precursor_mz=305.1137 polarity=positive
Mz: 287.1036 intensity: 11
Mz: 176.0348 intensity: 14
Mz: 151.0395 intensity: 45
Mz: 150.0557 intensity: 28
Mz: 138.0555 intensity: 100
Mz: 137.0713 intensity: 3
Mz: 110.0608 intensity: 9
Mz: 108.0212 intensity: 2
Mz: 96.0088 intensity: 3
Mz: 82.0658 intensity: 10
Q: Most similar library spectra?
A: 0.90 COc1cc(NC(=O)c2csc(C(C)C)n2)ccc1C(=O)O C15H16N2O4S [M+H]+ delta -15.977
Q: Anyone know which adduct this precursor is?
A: [M+H]+
Q: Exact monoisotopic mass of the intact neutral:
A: 304.1059
Q: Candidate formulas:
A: C15H16N2O5 (+1.7 ppm), C12H17FN2O6 (-2.1 ppm), C10H22F2N2O2S2 (-8.7 ppm); 50 CHNOPSFCl formulas within 10 ppm
Q: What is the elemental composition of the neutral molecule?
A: C15H16N2O5
Q: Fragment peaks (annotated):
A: 151.0395 C8H7O3+, 150.0557 C8H8NO2+, 138.0555 C7H8NO2+
Q: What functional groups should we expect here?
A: carboxylic acid, amide, methoxy, benzene ring
Q: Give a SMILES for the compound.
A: COc1cc(NC(=O)c2ncoc2C(C)C)ccc1C(=O)O
Q: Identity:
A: 2-methoxy-4-[5-(propan-2-yl)-1,3-oxazole-4-amido]benzoic acid
Q: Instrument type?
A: Bruker timsTOF Pro 2
Q: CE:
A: 40 eV
Q: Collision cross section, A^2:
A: 175.1
